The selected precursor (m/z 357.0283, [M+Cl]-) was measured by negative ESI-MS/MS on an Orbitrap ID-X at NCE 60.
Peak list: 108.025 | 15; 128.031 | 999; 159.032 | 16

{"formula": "C15H12F2N2O2S", "precursor_ion": "C15H12ClF2N2O2S-", "groups": "aniline nitrogen, benzene ring, aryl fluoride", "smiles": "Fc1cc(F)cc(NC(=S)NCc2ccc3c(c2)OCO3)c1"}
